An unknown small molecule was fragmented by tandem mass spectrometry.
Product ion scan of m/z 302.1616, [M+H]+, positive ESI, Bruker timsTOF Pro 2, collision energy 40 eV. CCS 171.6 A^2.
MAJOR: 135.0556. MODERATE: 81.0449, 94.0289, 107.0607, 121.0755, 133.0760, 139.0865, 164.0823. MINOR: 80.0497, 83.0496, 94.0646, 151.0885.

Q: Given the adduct [M+H]+, what is the neutral mass? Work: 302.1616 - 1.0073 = 301.1543 Da.
Taking C15H19N5O2 from the 23 candidates at 10 ppm (+1.5 ppm error, RDBE 9).
Going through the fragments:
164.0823 C8H10N3O+, loss of C7H10N2O
139.0865 C7H11N2O+, loss of C8H9N3O
135.0556 C7H7N2O+, loss of C8H13N3O
133.0760 C8H9N2+, loss of C7H11N3O2
121.0755 C7H9N2+, loss of C8H11N3O2
107.0607 C6H7N2+, loss of C9H13N3O2
94.0289 C5H4NO+, loss of C10H16N4O
83.0496 C5H7O+, loss of C10H13N5O
81.0449 C4H5N2+, loss of C11H15N3O2
The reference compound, Cc1ncc(C(=O)NCC2CCOC2c2cn[nH]c2)c(C)n1, has the formula C15H19N5O2.
Stereochemistry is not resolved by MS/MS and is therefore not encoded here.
